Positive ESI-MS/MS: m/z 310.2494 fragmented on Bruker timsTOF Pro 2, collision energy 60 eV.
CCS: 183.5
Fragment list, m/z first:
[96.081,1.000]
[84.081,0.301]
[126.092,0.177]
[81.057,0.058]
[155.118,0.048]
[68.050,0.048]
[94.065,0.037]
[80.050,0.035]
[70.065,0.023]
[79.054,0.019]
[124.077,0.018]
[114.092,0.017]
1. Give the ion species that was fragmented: [M+H]+
2. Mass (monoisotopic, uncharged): 309.2416
3. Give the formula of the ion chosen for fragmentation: C17H32N3O2+
4. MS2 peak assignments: 155.118 C8H15N2O+; 126.092 C7H12NO+; 96.081 C6H10N+; 84.081 C5H10N+; 81.057 C5H7N+
5. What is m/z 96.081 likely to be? C6H10N+
6. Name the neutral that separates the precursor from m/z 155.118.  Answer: C9H17NO
7. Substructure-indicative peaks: 84.081 = tetrahydropyridinium (piperidine type)
8. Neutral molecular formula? C17H31N3O2
9. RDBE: 4
10. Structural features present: amide, tertiary amine, piperidine
11. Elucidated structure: C1CC(N(C)C(=O)CN2CCCC(NC(C)=O)C2)CCC1C
